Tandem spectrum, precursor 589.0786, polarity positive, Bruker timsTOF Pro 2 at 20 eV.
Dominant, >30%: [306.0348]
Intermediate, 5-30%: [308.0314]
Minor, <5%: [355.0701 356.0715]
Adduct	[2M+Na]+
Formula	C11H13N3O2S2
